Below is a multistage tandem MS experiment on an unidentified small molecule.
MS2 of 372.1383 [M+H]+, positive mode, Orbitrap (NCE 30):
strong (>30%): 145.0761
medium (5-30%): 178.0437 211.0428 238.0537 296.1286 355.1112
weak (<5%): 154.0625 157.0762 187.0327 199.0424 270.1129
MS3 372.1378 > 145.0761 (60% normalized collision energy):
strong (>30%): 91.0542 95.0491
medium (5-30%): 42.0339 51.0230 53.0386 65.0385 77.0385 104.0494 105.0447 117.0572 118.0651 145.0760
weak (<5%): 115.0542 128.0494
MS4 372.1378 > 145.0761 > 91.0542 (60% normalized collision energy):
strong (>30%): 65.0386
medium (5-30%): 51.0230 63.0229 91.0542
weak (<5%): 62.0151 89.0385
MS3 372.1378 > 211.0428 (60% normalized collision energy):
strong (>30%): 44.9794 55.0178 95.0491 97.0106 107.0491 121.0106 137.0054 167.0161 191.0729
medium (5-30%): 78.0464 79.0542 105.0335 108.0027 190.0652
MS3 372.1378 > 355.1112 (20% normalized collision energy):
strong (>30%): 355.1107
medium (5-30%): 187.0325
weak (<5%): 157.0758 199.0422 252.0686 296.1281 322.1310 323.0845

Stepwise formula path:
C19H22N3O3S+ -(C10H13NO3S)-> C9H9N2+ -(C2H2N2)-> C7H7+
C19H22N3O3S+ -(H3N)-> C19H19N2O3S+
1. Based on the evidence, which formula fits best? C19H21N3O3S
2. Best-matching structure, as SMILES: S=C(N)N1N=C(c2ccccc2)CC1c1cc(OC)c(OC)c(OC)c1
